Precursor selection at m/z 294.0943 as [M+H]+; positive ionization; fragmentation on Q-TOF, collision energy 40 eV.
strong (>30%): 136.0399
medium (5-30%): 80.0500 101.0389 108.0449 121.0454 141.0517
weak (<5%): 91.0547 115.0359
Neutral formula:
C15H13F2NO3
Chemical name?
2-(2,3-difluorophenyl)ethyl 6-methyl-2-oxo-1,2-dihydropyridine-3-carboxylate
Top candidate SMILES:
Cc1ccc(C(=O)OCCc2cccc(F)c2F)c(=O)[nH]1
